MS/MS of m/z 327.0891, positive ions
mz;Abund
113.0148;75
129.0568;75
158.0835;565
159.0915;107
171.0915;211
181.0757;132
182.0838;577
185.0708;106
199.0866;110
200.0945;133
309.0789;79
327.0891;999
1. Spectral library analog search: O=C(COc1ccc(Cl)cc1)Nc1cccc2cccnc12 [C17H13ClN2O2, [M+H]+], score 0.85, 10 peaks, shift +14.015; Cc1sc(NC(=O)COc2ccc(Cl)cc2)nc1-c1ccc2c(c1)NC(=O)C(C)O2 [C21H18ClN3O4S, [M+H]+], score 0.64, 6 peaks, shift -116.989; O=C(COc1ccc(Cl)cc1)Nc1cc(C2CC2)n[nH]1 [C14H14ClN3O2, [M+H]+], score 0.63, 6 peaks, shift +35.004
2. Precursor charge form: [M+H]+
3. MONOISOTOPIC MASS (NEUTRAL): 326.0822
4. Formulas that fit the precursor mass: C18H15ClN2O2 (-1.2 ppm), C12H20Cl2F4O (-2.8 ppm), C11H12ClFN8O (+3.6 ppm); 37 CHNOPSFCl formulas within 5 ppm
5. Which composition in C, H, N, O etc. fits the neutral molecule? C18H15ClN2O2
6. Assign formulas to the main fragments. 200.0945 C12H12N2O+; 199.0866 C12H11N2O+; 185.0708 C11H9N2O+; 182.0838 C12H10N2+; 181.0757 C12H9N2+; 171.0915 C11H11N2+; 159.0915 C10H11N2+; 158.0835 C10H10N2+
7. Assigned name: 2-(2-chlorophenoxy)-N-(2-methylquinolin-8-yl)acetamide
8. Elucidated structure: Cc1ccc2cccc(NC(=O)COc3ccccc3Cl)c2n1
9. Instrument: Orbitrap ID-X
10. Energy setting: NCE 20/30/60 merged
